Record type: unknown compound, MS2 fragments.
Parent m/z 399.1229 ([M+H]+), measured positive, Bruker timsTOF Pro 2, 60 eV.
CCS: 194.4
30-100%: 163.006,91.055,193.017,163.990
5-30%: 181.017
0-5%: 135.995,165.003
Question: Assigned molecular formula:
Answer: C20H19ClN4O3
Question: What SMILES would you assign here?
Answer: NC(=O)CCN(Cc1ccccc1)C(=O)Cn1cnc2cc(Cl)ccc2c1=O
